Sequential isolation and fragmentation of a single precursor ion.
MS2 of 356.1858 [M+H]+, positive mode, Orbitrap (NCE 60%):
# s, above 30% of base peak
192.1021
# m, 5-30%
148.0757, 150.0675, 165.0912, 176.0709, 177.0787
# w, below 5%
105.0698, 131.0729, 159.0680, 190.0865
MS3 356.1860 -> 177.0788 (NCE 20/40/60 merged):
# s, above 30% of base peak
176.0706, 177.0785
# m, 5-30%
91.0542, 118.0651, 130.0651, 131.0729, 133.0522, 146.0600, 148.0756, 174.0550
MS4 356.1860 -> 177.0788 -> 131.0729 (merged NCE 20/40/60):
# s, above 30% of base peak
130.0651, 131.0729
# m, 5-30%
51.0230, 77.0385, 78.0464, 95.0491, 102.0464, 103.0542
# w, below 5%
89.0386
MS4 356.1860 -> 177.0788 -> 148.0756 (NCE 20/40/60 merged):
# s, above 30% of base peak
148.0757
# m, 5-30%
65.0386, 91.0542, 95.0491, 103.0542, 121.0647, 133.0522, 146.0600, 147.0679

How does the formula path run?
C21H26NO4+ -(C11H15O2)-> C10H11NO2+ -(CH2O2)-> C9H9N+
C21H26NO4+ -(C11H15O2)-> C10H11NO2+ -(CHO)-> C9H10NO+
Formula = C21H25NO4
Name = Rotundine
Smiles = COc1cc2c(cc1OC)C1Cc3ccc(OC)c(OC)c3CN1CC2
